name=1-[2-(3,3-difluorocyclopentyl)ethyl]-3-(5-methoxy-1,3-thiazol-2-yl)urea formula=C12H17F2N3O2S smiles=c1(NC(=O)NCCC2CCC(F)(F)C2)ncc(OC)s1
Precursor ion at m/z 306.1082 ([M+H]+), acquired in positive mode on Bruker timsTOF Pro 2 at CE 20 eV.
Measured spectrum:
mz_array = np.array([131.0279, 306.1087, 157.0072, 286.1028, 133.0243, 116.0042, 150.1098])
intensity_array = np.array([100, 46, 10, 9, 5, 4, 3])
ion = ["C4H7N2OS+", "C12H18F2N3O2S+", "C5H5N2O2S+", "C12H17FN3O2S+", "", "", "C7H14F2N+"]
Ion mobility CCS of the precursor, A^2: 167.8
